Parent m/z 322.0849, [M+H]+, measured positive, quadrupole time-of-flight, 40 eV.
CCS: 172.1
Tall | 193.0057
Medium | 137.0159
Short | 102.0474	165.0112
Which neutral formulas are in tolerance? C16H16ClNO4 (+2.6 ppm), C11H16FN3O5S (-5.8 ppm), C15H11N7S (-6.4 ppm), C8H17F2N3O6S (-9.3 ppm); 72 CHNOPSFCl formulas within 10 ppm
Anyone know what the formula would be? C16H16ClNO4
Determine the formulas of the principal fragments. 193.0057 C10H6ClO2+; 137.0159 C8H6Cl+; 102.0474 C8H6+
Elucidated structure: Cc1c(C(=O)N2CCC(C)(C(=O)O)C2)oc2c(Cl)cccc12
